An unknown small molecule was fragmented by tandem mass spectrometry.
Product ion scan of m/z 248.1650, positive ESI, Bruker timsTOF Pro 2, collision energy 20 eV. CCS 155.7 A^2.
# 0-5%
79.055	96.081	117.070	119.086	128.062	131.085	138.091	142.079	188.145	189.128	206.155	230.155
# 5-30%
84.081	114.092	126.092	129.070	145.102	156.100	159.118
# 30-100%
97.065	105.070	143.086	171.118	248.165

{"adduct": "[M+H]+", "neutral_mass": "247.1572", "formula": "C15H21NO2", "rdbe": "6", "smiles": "CC(=O)NCC1(c2ccccc2C)CCOCC1", "name": "N-{[4-(2-methylphenyl)oxan-4-yl]methyl}acetamide"}
